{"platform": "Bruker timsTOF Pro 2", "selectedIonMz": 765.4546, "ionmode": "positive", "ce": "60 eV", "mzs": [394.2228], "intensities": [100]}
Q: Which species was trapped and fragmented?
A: [2M+Na]+
Q: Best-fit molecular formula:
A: C20H29N5O2
